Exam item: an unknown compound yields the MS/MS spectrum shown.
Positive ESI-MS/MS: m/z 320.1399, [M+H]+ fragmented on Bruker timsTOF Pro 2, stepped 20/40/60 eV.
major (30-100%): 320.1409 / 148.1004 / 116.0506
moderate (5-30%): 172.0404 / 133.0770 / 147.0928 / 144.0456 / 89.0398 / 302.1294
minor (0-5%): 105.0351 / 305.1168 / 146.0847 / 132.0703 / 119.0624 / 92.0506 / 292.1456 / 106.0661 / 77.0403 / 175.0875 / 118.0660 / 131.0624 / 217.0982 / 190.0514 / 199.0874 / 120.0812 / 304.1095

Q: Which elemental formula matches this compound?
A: C19H17N3O2
Q: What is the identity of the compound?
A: 1-methyl-4-(2-phenyl-1,3-oxazole-4-carbonyl)-1,2,3,4-tetrahydroquinoxaline
Q: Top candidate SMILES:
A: c1(-c2nc(C(=O)N3CCN(C)c4ccccc43)co2)ccccc1
